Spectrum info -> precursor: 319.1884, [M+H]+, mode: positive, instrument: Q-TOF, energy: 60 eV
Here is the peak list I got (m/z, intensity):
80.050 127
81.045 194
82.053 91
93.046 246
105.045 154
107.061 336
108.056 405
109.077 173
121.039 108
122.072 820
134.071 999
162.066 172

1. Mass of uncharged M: 318.1804
2. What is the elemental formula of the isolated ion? C15H23N6O2+
3. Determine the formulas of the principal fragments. 162.066 C8H8N3O+; 82.053 C4H6N2+; 81.045 C4H5N2+; 80.050 C5H6N+
4. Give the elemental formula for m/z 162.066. C8H8N3O+
5. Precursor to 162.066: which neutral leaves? C7H15N3O
6. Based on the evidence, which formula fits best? C15H22N6O2
7. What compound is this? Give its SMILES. COCCC1(C)CN(C(=O)c2nnn(-c3ccn(C)n3)c2C)C1
